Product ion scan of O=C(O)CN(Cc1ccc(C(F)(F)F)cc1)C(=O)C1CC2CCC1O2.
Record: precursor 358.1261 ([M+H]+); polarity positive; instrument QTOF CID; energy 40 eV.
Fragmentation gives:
mass & Relative intensity & ion \\
77.0392 & 17 &  \\
79.0546 & 67 & C6H7+ \\
81.0340 & 36 & C5H5O+ \\
97.0653 & 26 & C6H9O+ \\
107.0500 & 5 &  \\
125.0604 & 6 &  \\
159.0423 & 100 & C8H6F3+ \\
234.0742 & 7 & C10H11F3NO2+ \\
